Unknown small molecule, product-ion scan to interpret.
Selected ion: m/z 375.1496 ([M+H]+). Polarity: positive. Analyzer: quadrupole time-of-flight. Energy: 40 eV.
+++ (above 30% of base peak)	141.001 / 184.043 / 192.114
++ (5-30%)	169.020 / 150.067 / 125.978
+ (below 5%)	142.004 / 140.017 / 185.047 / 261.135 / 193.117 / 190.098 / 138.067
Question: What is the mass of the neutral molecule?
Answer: 374.1413
Question: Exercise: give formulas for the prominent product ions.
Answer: 192.114 C10H14N3O+; 184.043 C8H10NO2S+; 150.067 C7H8N3O+; 141.001 C6H5O2S+; 140.017 C6H6NOS+
Question: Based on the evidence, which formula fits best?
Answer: C18H22N4O3S
Question: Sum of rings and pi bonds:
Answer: 10
Question: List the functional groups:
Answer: amide; methoxy; morpholine; pyrrolidine; thiophene; pyrimidine
Question: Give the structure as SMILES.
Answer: c1(N2CCCC2)nccc(C2CN(C(=O)c3sccc3OC)CCO2)n1
